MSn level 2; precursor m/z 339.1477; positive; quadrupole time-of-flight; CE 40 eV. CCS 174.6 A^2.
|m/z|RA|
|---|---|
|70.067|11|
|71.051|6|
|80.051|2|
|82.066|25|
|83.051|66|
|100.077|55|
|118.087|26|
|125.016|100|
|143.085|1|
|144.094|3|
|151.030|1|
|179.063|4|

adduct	[M+H]+
formula	C17H23ClN2O3
precursor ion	C17H24ClN2O3+
rdbe	7
smiles	O=C(NCC1(O)CCOC1)NCC1(c2ccccc2Cl)CCC1
